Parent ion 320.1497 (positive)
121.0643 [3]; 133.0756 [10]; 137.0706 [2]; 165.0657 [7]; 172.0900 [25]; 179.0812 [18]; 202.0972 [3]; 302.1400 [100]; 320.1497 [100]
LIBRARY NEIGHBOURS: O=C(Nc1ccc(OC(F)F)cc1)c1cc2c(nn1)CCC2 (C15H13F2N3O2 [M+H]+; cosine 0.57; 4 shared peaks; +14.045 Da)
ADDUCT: [M+H]+
CANDIDATE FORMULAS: C17H21NO5 (+1.4 ppm), C18H17N5O (-2.8 ppm), C10H19ClFN9 (-3.7 ppm); 18 CHNOPSFCl formulas within 5 ppm
FORMULA: C18H17N5O
FRAGMENTS: 302.1400 C18H16N5+, 133.0756 C8H9N2+
RDBE: 13
SMILES: O=C(Nc1cccc(-c2ccn[nH]2)c1)c1ncnc2c1CCCC2
INSTRUMENT: Orbitrap ID-X
COLLISION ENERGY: NCE 20
